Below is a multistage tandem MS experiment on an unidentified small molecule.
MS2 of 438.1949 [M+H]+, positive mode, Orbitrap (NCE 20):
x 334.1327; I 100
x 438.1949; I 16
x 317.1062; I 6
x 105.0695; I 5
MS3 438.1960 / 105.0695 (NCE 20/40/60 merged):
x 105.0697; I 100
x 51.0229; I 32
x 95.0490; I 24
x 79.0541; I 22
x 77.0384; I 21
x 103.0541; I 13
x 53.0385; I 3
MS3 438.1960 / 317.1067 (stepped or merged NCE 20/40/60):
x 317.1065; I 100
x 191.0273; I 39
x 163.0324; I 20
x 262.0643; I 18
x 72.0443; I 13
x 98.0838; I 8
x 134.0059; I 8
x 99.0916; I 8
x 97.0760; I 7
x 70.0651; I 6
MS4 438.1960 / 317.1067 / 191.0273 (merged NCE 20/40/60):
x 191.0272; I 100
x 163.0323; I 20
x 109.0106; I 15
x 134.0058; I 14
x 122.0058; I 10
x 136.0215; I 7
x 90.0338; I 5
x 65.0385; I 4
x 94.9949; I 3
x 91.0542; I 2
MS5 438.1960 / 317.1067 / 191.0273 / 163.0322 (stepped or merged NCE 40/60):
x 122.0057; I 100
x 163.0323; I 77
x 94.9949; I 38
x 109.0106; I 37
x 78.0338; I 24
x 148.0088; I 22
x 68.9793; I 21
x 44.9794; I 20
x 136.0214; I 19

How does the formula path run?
C23H28N5O2S+, minus C15H19N5O2S gives C8H9+
C23H28N5O2S+, minus C8H11N gives C15H17N4O2S+, minus C6H10N2O gives C9H7N2OS+, minus CO gives C8H7N2S+
- Molecular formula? C23H27N5O2S
- Putative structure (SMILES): CC(NC(=O)Cn1nc(C(=O)N2CCN(C)CC2)cc1-c1cccs1)c1ccccc1
